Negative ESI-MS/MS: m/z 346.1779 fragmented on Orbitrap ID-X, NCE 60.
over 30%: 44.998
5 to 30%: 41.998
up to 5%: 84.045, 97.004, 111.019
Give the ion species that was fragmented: [M+HCOO]-. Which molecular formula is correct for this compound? C17H23N3O2. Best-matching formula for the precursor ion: C18H24N3O4-. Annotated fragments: 41.998 CNO-. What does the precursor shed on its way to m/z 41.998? C17H24N2O3. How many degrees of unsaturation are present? 8. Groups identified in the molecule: urea, benzene ring. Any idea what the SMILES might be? CCc1onc(C)c1NC(=O)NC(C)c1cc(C)cc(C)c1.
